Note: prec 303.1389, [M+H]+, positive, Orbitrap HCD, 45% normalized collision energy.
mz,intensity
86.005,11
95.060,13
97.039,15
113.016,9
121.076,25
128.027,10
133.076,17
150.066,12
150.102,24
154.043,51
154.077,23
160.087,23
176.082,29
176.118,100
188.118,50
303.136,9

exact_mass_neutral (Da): 302.1314. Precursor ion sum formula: C14H19N6S+. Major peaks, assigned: 188.118 C11H14N3+, 176.118 C10H14N3+, 154.043 C6H8N3S+, 150.102 C8H12N3+, 121.076 C7H9N2+. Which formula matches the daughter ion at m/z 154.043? C6H8N3S+. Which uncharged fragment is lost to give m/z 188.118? C3H5N3S. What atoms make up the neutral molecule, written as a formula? C14H18N6S. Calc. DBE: 9. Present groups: aniline nitrogen; pyrimidine. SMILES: Cc1cc(NC2CN(c3nnc(C)s3)C2)nc(C2CC2)n1.
